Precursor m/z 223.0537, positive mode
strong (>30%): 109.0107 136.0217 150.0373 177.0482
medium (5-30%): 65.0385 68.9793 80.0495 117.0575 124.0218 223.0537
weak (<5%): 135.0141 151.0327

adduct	[M+H]+
neutral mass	222.0463
formula	C10H10N2O2S
fragments	177.0482 C9H9N2S+, 68.9793 C3HS+, 65.0385 C5H5+
groups	carboxylic acid, thiazole
smiles	Cc1nc(-c2cc(C(=O)O)n(C)c2)cs1
instrument	Orbitrap ID-X, MSn scans merged into one pseudo-MS2
collision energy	stepped or merged NCE 20/30/40/60
